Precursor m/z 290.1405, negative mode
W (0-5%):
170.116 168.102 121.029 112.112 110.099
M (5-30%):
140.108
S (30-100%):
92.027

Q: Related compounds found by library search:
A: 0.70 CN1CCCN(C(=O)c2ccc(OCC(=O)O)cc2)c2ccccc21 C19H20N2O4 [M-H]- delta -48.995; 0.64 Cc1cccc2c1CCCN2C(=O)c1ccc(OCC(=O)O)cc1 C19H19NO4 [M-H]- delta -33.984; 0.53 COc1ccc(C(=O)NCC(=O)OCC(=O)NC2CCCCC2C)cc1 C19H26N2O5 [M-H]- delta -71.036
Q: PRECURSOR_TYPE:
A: [M-H]-
Q: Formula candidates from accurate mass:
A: C17H17N5 (-2.1 ppm), C16H21NO4 (+2.5 ppm), C14H23F2NOS (+3.2 ppm); 18 CHNOPSFCl formulas within 10 ppm
Q: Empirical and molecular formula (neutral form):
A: C16H21NO4
Q: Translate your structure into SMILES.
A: CC1CCCCC1NC(=O)COC(=O)c1ccc(O)cc1
Q: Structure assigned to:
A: [(2-methylcyclohexyl)carbamoyl]methyl 4-hydroxybenzoate
Q: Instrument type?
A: Bruker timsTOF Pro 2
Q: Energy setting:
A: 60 eV
Q: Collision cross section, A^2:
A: 174.4
